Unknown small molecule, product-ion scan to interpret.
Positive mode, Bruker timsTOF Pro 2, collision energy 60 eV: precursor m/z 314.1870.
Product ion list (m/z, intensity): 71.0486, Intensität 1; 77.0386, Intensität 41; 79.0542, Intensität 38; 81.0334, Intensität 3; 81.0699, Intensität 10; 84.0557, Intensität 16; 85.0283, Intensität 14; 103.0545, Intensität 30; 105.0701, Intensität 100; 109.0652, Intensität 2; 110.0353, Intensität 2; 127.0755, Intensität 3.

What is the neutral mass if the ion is [M+H]+? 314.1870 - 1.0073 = 313.1797 Da.
Searched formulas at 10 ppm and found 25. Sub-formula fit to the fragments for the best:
C15H24FN3O3 -1.4 ppm, 100%
C18H23N3O2 +2.2 ppm, 100%
C16H28NO3P -3.1 ppm, 100%
C11H20FN9O +7.1 ppm, 100%
Rather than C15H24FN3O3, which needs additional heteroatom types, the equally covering C18H23N3O2 is selected (+2.2 ppm, RDBE 9).
The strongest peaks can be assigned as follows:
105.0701 C8H9+, loss of C10H15N3O2
103.0545 C8H7+, loss of C10H17N3O2
84.0557 C3H6N3+, loss of C15H18O2
79.0542 C6H7+, loss of C12H17N3O2
77.0386 C6H5+, loss of C12H19N3O2; phenyl
Cleaved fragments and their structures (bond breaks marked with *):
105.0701 *C(C)c1ccccc1
103.0545 *C(C)c1ccccc1
84.0557 *Nc1ccn(*)n1
79.0542 *c1ccccc1
Formula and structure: C18H23N3O2; CC(c1ccccc1)n1ccc(NC(=O)CCC2CCCO2)n1
